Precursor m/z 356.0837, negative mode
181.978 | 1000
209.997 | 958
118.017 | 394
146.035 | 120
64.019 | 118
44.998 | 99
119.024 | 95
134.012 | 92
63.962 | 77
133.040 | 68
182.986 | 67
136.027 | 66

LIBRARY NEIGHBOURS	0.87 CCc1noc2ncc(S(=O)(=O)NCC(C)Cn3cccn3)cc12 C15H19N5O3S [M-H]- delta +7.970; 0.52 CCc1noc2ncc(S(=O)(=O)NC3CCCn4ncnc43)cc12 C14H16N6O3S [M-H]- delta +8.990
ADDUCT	[M+Cl]-
FORMULA	C15H19N3O3S
FRAGMENTS	209.997 C7H4N3O3S-; 119.024 C6H3N2O-; 63.962 O2S-
GROUPS	sulfonamide, pyridine
SMILES	c1(C)noc2ncc(S(=O)(=O)NCCC3=CCCCC3)cc12
INSTRUMENT	Orbitrap ID-X
COLLISION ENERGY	NCE 60
